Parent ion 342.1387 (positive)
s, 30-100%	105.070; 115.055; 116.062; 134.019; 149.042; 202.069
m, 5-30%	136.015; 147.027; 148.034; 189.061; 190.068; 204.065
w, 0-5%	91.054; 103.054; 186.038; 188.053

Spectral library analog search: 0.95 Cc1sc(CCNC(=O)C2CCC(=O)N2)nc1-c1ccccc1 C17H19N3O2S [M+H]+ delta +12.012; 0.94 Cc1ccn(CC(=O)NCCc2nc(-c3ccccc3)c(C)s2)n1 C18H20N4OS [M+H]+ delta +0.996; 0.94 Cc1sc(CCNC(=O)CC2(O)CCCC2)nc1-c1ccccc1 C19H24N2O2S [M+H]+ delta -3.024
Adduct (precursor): [M+H]+
Possible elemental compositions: C11H18F3N5O4 (+1.0 ppm), C13H22ClF2N3O3 (-1.0 ppm), C17H19N5OS (+1.1 ppm), C13H25ClFN3O2S (-7.6 ppm), C14H20ClF4N3 (+9.5 ppm); 54 CHNOPSFCl formulas within 10 ppm
Composition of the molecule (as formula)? C17H19N5OS
Which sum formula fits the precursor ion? C17H20N5OS+
Main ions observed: 202.069 C12H12NS+; 190.068 C11H12NS+; 189.061 C11H11NS+; 188.053 C11H10NS+; 186.038 C11H8NS+
Equivalents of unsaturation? 11
Report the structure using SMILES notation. Cc1sc(CCNC(=O)C(C)n2cncn2)nc1-c1ccccc1
Which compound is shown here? N-[2-(5-methyl-4-phenyl-1,3-thiazol-2-yl)ethyl]-2-(1H-1,2,4-triazol-1-yl)propanamide
Which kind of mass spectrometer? Bruker timsTOF Pro 2
Collision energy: 60 eV
CCS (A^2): 179.6
